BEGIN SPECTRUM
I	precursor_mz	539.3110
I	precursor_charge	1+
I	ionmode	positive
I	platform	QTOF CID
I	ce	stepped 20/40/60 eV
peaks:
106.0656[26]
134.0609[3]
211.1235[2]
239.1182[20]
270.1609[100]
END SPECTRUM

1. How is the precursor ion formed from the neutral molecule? [2M+H]+
2. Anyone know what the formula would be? C16H19N3O
3. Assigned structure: CNCc1cccc(NC(=O)Cc2ccc(C)nc2)c1
